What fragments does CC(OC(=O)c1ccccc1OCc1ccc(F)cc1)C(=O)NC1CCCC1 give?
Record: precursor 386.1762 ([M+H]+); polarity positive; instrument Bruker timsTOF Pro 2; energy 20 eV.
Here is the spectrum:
109.045 100 C7H6F+
121.029 5
193.051 4 C10H9O4+
229.066 52 C14H10FO2+
266.156 11
Ion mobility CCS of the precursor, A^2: 193.5
